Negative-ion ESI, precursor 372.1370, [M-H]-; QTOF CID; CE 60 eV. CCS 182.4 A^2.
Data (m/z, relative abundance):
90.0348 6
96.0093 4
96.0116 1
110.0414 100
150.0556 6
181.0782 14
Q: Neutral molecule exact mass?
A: 373.1438
Q: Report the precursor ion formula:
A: C19H19FN3O4-
Q: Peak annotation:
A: 181.0782 C9H10FN2O-, 150.0556 C8H8NO2-, 110.0414 C6H5FN-, 96.0093 C4H2NO2-, 90.0348 C6H4N-
Q: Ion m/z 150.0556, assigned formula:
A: C8H8NO2-
Q: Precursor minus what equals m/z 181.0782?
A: C10H9NO3
Q: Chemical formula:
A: C19H20FN3O4
Q: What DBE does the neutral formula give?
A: 11
Q: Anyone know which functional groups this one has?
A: amide; imide; benzene ring; aryl fluoride
Q: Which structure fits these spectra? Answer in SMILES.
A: CN(CC(=O)Nc1cccc(F)c1)C(=O)CN1C(=O)C2CC=CCC2C1=O
